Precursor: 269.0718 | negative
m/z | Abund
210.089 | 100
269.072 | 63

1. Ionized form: [M-H]-
2. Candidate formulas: C10H14N4O3S (+1.5 ppm), C7H15FN4O4S (-2.7 ppm), C6H13F2N6O2P (-5.5 ppm), C12H15ClN2O3 (+7.2 ppm), C10H14F4N2S (-8.5 ppm); 31 CHNOPSFCl formulas within 10 ppm
3. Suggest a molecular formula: C10H14N4O3S
4. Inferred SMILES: COC(=O)C1(C)CCN(C(=O)Nc2nncs2)C1
5. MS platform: Bruker timsTOF Pro 2
6. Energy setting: 20 eV
7. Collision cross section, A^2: 163.8
